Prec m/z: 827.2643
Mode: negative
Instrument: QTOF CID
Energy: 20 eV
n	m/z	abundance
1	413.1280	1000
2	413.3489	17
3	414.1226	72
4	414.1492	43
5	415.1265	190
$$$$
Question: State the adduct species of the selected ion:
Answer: [2M-H]-
Question: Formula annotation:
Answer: C22H23ClN2O4
Question: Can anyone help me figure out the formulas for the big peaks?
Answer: 413.1280 C22H22ClN2O4-
